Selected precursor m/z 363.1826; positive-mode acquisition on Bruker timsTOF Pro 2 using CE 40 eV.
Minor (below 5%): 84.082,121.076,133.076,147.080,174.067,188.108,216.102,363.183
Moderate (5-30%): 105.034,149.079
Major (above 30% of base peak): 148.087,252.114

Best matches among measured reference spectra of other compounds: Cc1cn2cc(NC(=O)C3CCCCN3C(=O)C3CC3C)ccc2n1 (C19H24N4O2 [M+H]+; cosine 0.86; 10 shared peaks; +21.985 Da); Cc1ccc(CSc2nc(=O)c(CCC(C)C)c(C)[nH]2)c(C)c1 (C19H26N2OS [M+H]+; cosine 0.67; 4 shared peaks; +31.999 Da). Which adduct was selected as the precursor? [M+H]+. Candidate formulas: C21H22N4O2 (+2.9 ppm), C13H27ClN8S (-4.1 ppm), C15H30ClF3N2S (-4.7 ppm), C10H28ClFN8OS (-7.2 ppm), C15H27ClN4O4 (+8.9 ppm); 63 CHNOPSFCl formulas within 10 ppm. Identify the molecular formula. C21H22N4O2. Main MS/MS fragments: 174.067 C9H8N3O+; 148.087 C8H10N3+; 105.034 C7H5O+. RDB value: 13. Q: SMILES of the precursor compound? Cc1cn2cc(NC(=O)C3CCCCN3C(=O)c3ccccc3)ccc2n1.
